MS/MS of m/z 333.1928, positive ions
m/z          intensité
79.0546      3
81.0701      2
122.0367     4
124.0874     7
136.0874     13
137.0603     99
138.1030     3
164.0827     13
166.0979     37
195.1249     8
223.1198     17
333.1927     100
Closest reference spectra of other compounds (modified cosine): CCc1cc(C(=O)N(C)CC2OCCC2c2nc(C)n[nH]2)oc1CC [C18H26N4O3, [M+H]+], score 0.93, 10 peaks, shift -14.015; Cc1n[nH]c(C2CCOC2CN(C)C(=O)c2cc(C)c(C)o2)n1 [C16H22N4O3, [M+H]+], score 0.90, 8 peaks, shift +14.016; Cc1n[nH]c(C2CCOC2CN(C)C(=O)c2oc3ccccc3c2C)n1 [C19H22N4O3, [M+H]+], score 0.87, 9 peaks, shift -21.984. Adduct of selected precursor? [M+H]+. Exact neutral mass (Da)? 332.1848. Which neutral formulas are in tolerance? C10H24N10OS (0.0 ppm), C12H27F3N4OS (-0.7 ppm), C17H24N4O3 (+2.1 ppm), C17H32O2S2 (+3.5 ppm), C14H28N4O3S (-8.1 ppm); 24 CHNOPSFCl formulas within 10 ppm. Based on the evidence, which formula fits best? C17H24N4O3. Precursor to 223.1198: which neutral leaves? C7H10O. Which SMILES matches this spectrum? O=C(c1oc(CC)cc1C)N(C)CC1OCCC1c1nc(C)n[nH]1. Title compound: 5-ethyl-N,3-dimethyl-N-{[(2S,3S)-3-(3-methyl-1H-1,2,4-triazol-5-yl)oxolan-2-yl]methyl}furan-2-carboxamide. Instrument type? Bruker timsTOF Pro 2. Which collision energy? stepped 20/40/60 eV. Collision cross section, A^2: 182.1.
